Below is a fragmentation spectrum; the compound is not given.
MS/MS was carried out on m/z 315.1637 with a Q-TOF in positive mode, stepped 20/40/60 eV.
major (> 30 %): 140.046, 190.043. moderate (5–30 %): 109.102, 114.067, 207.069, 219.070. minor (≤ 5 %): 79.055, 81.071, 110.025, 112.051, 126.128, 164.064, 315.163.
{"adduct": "[M+H]+", "formula": "C14H20F2N4O2", "smiles": "Cn1nc(NC(=O)NCC2(C3CC3)CCC2)cc1OC(F)F"}
